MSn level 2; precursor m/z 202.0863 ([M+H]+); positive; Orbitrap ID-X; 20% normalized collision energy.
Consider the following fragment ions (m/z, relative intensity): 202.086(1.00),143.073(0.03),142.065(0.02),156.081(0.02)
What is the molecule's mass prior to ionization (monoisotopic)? 201.0790. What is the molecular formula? C12H11NO2. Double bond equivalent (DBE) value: 8. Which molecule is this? 3-(quinolin-7-yl)propanoic acid. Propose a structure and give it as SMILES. c1c(CCC(=O)O)ccc2cccnc12.
